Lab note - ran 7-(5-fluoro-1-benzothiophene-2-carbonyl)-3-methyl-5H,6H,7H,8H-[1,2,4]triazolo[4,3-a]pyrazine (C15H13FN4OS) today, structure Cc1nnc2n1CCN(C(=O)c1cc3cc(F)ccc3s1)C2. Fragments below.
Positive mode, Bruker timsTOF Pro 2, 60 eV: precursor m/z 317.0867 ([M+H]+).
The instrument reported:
strong (>30%): 107.0295 151.0023 178.9967
